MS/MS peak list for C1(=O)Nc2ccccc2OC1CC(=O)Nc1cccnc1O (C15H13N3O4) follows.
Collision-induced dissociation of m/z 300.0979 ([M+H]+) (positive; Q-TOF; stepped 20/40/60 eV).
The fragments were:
93.0335 7
93.0448 27
111.0557 100
120.0448 89
148.0399 53
172.0394 3
190.0507 33
282.0873 13
CCS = 165.6
